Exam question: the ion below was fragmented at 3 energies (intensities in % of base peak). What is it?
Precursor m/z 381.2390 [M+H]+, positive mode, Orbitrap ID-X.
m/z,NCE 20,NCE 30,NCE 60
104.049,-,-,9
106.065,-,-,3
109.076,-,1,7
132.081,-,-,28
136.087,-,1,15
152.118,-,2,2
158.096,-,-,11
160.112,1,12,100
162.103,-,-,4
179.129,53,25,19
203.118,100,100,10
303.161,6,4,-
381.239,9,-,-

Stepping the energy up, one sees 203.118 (C12H15N2O+) lose its lead to 160.112 (C11H14N+).
{"fragments": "203.118 C12H15N2O+; 179.129 C9H15N4+; 160.112 C11H14N+; 158.096 C11H12N+; 136.087 C7H10N3+; 132.081 C9H10N+", "formula": "C21H28N6O", "smiles": "n1ccc(N2CCN(C(=O)NC3CCCN(c4ccccc4)C3)CC2)nc1C"}
